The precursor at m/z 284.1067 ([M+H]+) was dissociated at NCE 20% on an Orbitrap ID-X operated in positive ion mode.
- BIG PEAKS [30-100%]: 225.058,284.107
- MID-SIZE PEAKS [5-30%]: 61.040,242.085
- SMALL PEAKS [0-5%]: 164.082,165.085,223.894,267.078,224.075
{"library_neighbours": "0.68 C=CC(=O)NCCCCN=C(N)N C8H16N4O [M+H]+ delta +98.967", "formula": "C12H17N3O3S", "precursor_ion": "C12H18N3O3S+", "fragments": "225.058 C11H13O3S+", "class": "Prenol lipids / Monoterpenoids", "smiles": "CC(C)c1ccc(C(=O)N=C(N)N)cc1S(C)(=O)=O"}
